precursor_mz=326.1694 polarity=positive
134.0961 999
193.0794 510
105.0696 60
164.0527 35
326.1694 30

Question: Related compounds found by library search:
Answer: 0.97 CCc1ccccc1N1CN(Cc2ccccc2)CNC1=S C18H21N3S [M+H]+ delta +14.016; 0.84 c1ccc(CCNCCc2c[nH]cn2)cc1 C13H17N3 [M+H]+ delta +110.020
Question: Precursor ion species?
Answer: [M+H]+
Question: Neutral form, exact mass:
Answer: 325.1613
Question: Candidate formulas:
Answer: C19H23N3S (+2.6 ppm), C18H25ClFNO (+3.9 ppm), C11H27N5O2S2 (+4.6 ppm); 14 CHNOPSFCl formulas within 5 ppm
Question: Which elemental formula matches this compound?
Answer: C19H23N3S
Question: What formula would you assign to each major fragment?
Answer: 193.0794 C10H13N2S+; 164.0527 C9H10NS+; 134.0961 C9H12N+; 105.0696 C8H9+
Question: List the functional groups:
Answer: tertiary amine; aniline nitrogen; benzene ring
Question: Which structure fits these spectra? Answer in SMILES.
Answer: Cc1cccc(N2CN(CCc3ccccc3)CNC2=S)c1C
Question: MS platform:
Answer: Orbitrap ID-X
Question: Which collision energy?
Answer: NCE 20
